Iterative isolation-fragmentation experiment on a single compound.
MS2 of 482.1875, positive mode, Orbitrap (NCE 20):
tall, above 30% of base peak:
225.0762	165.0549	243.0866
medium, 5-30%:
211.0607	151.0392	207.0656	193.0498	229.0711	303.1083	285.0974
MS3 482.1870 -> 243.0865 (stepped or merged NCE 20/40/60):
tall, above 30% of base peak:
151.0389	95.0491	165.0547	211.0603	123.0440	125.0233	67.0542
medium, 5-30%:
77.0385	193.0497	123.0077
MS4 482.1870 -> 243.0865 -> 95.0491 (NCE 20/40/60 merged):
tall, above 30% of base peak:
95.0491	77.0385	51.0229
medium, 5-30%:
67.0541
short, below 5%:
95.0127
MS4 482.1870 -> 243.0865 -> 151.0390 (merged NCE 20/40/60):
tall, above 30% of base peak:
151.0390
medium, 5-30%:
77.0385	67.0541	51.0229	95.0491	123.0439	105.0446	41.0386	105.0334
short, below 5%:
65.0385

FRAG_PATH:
C19H32NO13+ -(C8H17NO7)-> C11H15O6+ -(C5H8O5)-> C6H7O+
C19H32NO13+ -(C8H17NO7)-> C11H15O6+ -(C3H8O3)-> C8H7O3+
ADDUCT	[M+NH4]+
FORMULA	C19H28O13
SMILES	C1(O)C(O)C(CO)OC(OC2OC=C(C(=O)OC)C(CC(=O)O)C2C(C)OC(C)=O)C1O
NAME	Diderroside
